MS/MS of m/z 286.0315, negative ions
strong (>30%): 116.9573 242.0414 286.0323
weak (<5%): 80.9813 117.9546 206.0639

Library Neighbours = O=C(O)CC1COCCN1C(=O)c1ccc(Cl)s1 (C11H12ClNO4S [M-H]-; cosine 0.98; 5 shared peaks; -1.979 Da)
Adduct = [M-H]-
Formula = C12H14ClNO3S
Neutral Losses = CO2 (carbon dioxide) to 242.0414
Groups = carboxylic acid, amide, piperidine, thiophene, aryl chloride
Smiles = CC1CCC(C(=O)O)CN1C(=O)c1ccc(Cl)s1
Instrument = Bruker timsTOF Pro 2
Collision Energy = 20 eV
Ccs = 167.1
